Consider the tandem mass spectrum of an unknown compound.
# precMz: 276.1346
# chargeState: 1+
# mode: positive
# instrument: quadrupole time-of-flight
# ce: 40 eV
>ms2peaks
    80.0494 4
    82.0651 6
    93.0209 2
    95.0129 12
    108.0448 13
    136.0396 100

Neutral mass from [M+H]+: 276.1346 - 1.0073 = 275.1273 Da.
Entry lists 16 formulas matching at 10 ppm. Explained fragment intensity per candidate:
C14H17N3O3 +1.2 ppm, 100%
C11H18FN3O4 -2.9 ppm, 27%
C9H18ClN7O +4.3 ppm, 100%
C12H22NO4P -4.8 ppm, 27%
C8H18N7O2P +5.0 ppm, 100%
Tie-break: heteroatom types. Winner C14H17N3O3 (+1.2 ppm, RDBE 8); runner-up C9H18ClN7O needs more element kinds.
Explaining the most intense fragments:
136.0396 C7H6NO2+, loss of C7H12N2O
108.0448 C6H6NO+, loss of C8H12N2O2
82.0651 C5H8N+, loss of C9H10N2O3
80.0494 C5H6N+, loss of C9H12N2O3
Each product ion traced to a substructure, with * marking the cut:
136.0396 *C(=O)c1ccc(OC)nc1
108.0448 *c1ccc(OC)nc1
80.0494 *c1ccc(*)nc1
It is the C14H17N3O3 compound drawn as COc1ccc(C(=O)N2C3CCC2CC(=O)NC3)cn1.
